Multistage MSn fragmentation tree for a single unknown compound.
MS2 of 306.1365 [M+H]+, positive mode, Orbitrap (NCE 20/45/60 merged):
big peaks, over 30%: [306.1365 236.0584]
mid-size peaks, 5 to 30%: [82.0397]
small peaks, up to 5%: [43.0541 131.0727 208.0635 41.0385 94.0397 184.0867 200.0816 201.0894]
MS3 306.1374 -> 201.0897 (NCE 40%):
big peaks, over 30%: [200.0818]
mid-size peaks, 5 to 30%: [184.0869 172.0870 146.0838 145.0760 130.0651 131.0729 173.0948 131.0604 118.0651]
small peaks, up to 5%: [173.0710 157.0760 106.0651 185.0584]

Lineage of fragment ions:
C16H21ClN3O+ -(C5H10Cl)-> C11H11N3O+
Give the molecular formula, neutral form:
C16H20ClN3O
Molecular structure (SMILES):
C(CNc1nccn(-c2cccc(Cl)c2C)c1=O)C(C)C
